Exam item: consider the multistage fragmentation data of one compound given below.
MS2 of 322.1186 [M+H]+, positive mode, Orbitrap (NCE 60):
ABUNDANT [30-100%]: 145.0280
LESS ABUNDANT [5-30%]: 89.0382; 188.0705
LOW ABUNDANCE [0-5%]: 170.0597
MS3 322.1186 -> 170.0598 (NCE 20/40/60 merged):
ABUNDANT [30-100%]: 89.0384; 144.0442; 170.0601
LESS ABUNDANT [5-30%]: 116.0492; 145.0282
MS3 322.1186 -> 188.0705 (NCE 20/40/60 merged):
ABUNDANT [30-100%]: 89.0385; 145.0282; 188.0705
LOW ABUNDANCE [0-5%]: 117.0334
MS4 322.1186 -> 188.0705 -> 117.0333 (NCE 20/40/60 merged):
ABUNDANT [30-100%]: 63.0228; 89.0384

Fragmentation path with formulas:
C18H16N3O3+ -(C7H8N2O2)-> C11H8NO+
C18H16N3O3+ -(C7H6N2O)-> C11H10NO2+ -(C3H5NO)-> C8H5O+
Formula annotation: C18H15N3O3. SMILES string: O=C(NCCn1cc(-c2ccco2)cn1)c1cc2ccccc2o1.
